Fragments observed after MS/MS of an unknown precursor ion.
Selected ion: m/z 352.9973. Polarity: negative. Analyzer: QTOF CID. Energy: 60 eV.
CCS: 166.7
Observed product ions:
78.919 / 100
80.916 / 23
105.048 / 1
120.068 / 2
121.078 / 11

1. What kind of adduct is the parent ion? [M-H]-
2. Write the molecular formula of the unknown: C14H15BrN2O2S
3. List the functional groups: sulfonamide, benzene ring, pyridine, aryl bromide
4. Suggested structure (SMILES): Cc1ccc(S(=O)(=O)Nc2c(C)ccnc2C)c(Br)c1
